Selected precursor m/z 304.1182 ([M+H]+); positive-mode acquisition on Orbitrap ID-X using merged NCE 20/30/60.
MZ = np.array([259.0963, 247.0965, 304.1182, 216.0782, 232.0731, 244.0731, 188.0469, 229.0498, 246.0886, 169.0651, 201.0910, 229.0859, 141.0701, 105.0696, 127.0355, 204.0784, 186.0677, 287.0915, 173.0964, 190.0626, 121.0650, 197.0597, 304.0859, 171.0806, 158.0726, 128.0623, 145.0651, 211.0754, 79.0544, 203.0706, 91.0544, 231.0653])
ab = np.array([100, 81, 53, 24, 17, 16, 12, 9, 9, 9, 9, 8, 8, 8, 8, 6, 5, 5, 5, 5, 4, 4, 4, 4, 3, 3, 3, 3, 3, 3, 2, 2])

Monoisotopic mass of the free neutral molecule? 303.1107
What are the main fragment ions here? 259.0963 C15H15O4+, 247.0965 C14H15O4+, 246.0886 C14H14O4+, 244.0731 C14H12O4+, 232.0731 C13H12O4+, 229.0498 C13H9O4+, 216.0782 C13H12O3+, 188.0469 C11H8O3+
What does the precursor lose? CH3NO (formamide (or NH3 + CO)) to 259.0963
Neutral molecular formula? C16H17NO5
Common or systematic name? 2-[(3-methoxy-6-oxo-7,8,9,10-tetrahydro-6H-benzo[c]chromen-4-yl)oxy]acetamide
Which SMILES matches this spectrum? c12c(c(=O)oc3c(OCC(N)=O)c(OC)ccc13)CCCC2
